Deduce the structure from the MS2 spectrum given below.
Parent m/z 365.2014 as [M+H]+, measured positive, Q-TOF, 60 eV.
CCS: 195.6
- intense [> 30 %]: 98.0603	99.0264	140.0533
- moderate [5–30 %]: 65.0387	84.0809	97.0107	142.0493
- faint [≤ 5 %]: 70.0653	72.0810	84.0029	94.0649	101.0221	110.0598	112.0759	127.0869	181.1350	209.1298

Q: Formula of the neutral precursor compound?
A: C18H28N4O2S
Q: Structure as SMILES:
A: Cc1nc(C)c(C(C)NC(=O)C2CCCN(C(=O)N3CCCC3)C2)s1
